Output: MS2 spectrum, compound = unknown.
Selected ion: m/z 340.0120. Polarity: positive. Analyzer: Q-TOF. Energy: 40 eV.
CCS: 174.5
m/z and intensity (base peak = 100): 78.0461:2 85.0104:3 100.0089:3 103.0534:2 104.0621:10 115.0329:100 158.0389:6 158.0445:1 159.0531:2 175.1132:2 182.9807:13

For [M+H]+ the neutral molecule weighs 340.0120 - 1.0073 = 339.0047.
Allowing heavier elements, C13H14BrN3OS fits at +1.9 ppm (RDBE 8).
With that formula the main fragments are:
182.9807 C8H8Br+, loss of C5H7N3OS
158.0389 C5H8N3OS+, loss of C8H7Br
115.0329 C4H7N2S+, loss of C9H8BrNO
104.0621 C8H8+, loss of C5H7BrN3OS
Likely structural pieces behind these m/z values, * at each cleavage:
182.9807 *C(C)c1ccc(Br)cc1
158.0389 *NC(=O)c1snnc1CC
115.0329 *c1snnc1CC
104.0621 *c1ccc(C(*)C)cc1
The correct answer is N-[1-(4-bromophenyl)ethyl]-4-ethyl-1,2,3-thiadiazole-5-carboxamide, C13H14BrN3OS, SMILES CCc1nnsc1C(=O)NC(C)c1ccc(Br)cc1.
